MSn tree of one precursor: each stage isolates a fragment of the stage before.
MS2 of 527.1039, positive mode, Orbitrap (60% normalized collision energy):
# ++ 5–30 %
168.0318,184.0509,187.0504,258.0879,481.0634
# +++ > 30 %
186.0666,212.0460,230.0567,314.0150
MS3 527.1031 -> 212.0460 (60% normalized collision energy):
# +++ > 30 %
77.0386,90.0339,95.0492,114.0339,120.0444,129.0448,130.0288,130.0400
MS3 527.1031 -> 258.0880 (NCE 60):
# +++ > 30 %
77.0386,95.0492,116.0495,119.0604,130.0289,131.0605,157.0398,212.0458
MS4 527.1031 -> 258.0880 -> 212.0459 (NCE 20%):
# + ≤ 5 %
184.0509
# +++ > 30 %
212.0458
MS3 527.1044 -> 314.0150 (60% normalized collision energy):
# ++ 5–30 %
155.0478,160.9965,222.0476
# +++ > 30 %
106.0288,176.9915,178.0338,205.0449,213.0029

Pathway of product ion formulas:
C24H18ClF2N6O4+ -(C13H12ClF2N3O2)-> C11H6N3O2+
Determine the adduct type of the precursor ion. [M+H]+
Neutral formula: C24H17ClF2N6O4
Translate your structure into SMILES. CCOC(=O)c1cnn(-c2ccccc2)c1NC(=O)c1cc2nc(-c3ccco3)cc(C(F)(F)Cl)n2n1
What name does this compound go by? Mycro3
